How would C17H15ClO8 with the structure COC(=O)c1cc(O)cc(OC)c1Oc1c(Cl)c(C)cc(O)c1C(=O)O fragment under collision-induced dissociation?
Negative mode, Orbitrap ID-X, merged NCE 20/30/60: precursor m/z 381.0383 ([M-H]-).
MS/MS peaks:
138.9957:16[C7H4ClO-] 155.9985:15[C7H5ClO2-] 158.0374:7 182.0371:35 182.9853:86[C8H4ClO3-] 198.0320:13 199.9879:35[C8H5ClO4-] 210.0318:9 246.0081:7[C13H7ClO3-] 289.9976:45[C14H7ClO5-] 305.0209:100[C15H10ClO5-] 381.0363:8[C17H14ClO8-]
